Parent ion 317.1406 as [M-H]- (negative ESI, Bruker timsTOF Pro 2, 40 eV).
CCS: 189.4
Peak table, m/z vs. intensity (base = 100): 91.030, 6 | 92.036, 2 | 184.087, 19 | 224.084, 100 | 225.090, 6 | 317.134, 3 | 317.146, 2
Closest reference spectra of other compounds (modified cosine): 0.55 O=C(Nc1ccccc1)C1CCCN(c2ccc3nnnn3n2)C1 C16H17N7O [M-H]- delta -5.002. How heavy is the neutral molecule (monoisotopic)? 318.1481. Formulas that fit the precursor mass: C19H18N4O (-0.6 ppm), C19H26S2 (+0.9 ppm), C12H24F2O7 (-3.6 ppm), C12H23N4O4P (+6.9 ppm), C8H24Cl2N8O (+9.0 ppm); 39 CHNOPSFCl formulas within 10 ppm. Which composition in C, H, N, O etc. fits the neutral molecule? C19H18N4O. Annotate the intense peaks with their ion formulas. 224.084 C13H10N3O-, 184.087 C11H10N3-, 91.030 C5H3N2-. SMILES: Cc1ccc(NC(=O)c2ccc(NCc3ccccn3)nc2)cc1.
